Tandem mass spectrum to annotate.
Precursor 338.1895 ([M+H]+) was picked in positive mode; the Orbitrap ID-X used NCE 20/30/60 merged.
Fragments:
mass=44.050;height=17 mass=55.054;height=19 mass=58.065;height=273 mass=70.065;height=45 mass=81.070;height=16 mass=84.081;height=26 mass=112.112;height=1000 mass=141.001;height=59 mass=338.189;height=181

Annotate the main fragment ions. 141.001 C6H5O2S+; 112.112 C7H14N+; 58.065 C3H8N+. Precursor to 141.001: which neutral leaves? C11H23N3. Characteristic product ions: 84.081 = tetrahydropyridinium (piperidine type). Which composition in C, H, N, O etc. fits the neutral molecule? C17H27N3O2S. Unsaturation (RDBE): 6. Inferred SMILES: COc1ccsc1C(=O)N1CCN(CC2CCCCN2C)CC1.
